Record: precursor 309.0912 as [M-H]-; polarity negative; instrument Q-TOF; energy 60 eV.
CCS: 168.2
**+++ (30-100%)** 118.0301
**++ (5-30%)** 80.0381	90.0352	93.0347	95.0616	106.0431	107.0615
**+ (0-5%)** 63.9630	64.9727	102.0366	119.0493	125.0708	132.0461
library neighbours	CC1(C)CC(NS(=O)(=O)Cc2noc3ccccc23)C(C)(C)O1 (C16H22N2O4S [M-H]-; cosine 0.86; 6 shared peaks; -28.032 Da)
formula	C14H18N2O4S
groups	sulfonamide, benzene ring
smiles	O=S(=O)(Cc1noc2ccccc12)NC1CCCOCC1
name	1-(1,2-benzoxazol-3-yl)-N-(oxepan-4-yl)methanesulfonamide
